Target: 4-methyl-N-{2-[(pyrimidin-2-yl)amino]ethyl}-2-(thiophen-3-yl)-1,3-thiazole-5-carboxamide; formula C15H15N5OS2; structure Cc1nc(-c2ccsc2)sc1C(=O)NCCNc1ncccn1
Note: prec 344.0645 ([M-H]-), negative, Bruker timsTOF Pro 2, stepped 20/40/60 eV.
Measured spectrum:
strong (above 30% of base peak): 70.9963 / 163.0623 [C7H7N4O-] / 179.9942 [C8H6NS2-]
CCS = 188.0
